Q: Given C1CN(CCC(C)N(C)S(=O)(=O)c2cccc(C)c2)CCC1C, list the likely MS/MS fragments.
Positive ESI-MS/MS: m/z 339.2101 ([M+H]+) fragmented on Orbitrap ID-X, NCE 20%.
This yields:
strong (>30%): 339.2101 [C18H31N2O2S+]
medium (5-30%): 112.1117 [C7H14N+]
weak (<5%): 154.1586 [C10H20N+]
